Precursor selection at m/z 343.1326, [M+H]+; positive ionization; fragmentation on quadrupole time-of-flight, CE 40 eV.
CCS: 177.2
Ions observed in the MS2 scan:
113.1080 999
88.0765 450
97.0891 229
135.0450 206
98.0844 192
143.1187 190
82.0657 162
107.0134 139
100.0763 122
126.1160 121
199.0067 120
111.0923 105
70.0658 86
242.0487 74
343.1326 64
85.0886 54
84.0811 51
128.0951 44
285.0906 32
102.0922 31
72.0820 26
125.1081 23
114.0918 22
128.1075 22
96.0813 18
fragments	113.1080 C6H13N2+; 97.0891 C6H11N+; 88.0765 C4H10NO+
formula	C15H22N2O5S
smiles	CC1CN(CCO)CCN1S(=O)(=O)c1cccc2c1OCCO2
name	2-[4-(2,3-dihydro-1,4-benzodioxine-5-sulfonyl)-3-methylpiperazin-1-yl]ethan-1-ol
